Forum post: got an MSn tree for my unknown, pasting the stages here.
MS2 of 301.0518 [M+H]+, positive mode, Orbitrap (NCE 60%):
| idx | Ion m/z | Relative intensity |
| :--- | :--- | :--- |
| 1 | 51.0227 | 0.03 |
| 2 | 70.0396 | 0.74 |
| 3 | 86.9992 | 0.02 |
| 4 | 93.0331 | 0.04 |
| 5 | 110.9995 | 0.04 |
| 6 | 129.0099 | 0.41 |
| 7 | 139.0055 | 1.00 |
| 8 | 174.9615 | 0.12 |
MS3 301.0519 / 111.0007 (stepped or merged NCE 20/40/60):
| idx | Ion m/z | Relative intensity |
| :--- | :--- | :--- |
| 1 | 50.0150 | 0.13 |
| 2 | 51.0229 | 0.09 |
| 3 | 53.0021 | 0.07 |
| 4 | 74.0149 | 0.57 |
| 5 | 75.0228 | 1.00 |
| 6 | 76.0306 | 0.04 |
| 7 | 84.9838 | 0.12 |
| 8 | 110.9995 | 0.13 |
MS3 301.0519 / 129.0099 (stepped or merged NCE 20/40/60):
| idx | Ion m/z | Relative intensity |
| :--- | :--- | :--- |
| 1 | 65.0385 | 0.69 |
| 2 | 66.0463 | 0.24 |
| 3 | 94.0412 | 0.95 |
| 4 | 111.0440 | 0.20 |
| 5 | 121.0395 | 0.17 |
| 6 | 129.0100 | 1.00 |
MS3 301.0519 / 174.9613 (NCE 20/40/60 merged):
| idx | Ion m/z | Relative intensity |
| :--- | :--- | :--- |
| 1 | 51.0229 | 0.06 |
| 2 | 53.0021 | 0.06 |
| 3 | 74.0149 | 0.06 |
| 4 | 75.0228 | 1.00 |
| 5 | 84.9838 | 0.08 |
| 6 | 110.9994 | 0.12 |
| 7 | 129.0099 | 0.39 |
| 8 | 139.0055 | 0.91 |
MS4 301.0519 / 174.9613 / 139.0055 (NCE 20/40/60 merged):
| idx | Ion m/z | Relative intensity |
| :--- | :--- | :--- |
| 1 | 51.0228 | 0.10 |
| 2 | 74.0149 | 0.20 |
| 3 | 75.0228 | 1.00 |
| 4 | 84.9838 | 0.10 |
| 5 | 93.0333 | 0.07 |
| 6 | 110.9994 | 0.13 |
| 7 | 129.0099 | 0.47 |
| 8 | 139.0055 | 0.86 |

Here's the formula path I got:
C11H14ClN4O2S+, minus C5H10N4 gives C6H4ClO2S+
1. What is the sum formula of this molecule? C11H13ClN4O2S
2. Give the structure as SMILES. CC(CNS(=O)(=O)c1ccc(Cl)cc1)n1cncn1
